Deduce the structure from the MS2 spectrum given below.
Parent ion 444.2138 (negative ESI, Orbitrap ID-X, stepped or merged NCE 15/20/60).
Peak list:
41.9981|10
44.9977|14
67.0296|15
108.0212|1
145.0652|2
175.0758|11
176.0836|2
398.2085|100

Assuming [M+HCOO]-, subtracting the adduct gives 444.2138 - 44.9982 = 399.2156 Da for the neutral.
Of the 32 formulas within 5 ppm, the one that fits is C22H29N3O4 (-0.5 ppm, RDBE 10).
Interpreting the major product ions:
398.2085 C22H28N3O4-, loss of formic acid from the adduct (CH2O2)
175.0758 C11H11O2-, loss of C12H19N3O4
67.0296 C3H3N2-, loss of C20H27NO6
41.9981 CNO-, loss of C22H30N2O5; cyanate
Product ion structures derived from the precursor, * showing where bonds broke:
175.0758 *Oc1ccc(C2(*)CCOCC2)cc1
67.0296 *n1ccnc1
Record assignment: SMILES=COc1ccc(C2(C(=O)NC3CC(Cn4ccnc4)CC3O)CCOCC2)cc1; formula=C22H29N3O4
